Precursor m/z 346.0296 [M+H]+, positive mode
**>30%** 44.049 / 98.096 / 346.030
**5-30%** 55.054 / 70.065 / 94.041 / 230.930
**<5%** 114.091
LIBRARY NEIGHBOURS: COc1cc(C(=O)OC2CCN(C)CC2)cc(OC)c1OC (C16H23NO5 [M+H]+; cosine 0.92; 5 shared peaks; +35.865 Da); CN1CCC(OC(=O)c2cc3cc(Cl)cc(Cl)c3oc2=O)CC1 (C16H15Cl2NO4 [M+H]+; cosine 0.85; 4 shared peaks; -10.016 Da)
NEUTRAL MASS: 345.0226
FORMULA: C13H16INO2
FRAGMENTS: 230.930 C7H4IO+; 98.096 C6H12N+; 44.049 C2H6N+
GROUPS: ester; tertiary amine; benzene ring; piperidine
SMILES: CN1CCC(OC(=O)c2ccccc2I)CC1
INSTRUMENT: Orbitrap ID-X
COLLISION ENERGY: merged NCE 20/45/60
